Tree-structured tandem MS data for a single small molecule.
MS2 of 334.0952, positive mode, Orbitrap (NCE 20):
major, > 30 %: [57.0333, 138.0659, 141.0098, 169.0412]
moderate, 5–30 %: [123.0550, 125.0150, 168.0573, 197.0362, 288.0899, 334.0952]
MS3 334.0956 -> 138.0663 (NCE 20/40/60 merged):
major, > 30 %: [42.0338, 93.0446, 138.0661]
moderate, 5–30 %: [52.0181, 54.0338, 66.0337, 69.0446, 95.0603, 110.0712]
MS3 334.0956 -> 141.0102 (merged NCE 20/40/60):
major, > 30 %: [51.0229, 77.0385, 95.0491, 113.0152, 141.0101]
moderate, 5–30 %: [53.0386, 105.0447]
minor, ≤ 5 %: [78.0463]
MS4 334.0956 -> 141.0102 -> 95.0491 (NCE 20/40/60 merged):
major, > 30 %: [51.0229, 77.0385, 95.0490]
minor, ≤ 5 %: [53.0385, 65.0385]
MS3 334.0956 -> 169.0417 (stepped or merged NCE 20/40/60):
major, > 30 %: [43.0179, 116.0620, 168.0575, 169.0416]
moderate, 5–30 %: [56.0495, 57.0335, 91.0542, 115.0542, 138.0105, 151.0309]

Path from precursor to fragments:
C16H17ClN3O3+ -(C10H9ClO2)-> C6H8N3O+
C16H17ClN3O3+ -(C9H11N3O2)-> C7H6ClO+
C16H17ClN3O3+ -(C7H7N3O2)-> C9H10ClO+
Adduct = [M+H]+
Formula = C16H16ClN3O3
Smiles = Clc1ccc(C(CC)(NC(=O)c2ccnc(C)n2)C(=O)O)cc1
